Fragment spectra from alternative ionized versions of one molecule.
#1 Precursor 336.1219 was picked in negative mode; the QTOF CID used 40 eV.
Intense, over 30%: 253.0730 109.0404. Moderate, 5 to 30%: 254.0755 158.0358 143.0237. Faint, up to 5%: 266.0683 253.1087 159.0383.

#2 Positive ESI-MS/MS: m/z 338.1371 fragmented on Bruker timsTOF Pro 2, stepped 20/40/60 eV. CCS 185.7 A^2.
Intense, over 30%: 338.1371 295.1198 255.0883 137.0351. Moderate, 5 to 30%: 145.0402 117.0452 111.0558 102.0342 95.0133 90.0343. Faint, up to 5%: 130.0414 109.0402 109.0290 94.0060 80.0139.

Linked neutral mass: 337.1292 from 336.1219 as [M-H]-; 337.1298 from 338.1371 as [M+H]+
Q: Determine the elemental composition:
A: C16H15N7O2
Q: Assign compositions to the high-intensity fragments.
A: from the [M-H]- precursor, 109.0404 C5H5N2O-
Q: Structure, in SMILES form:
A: O=c1ccc(C(=O)Nc2cccc(-c3nnnn3C3CC3)c2)nn1C
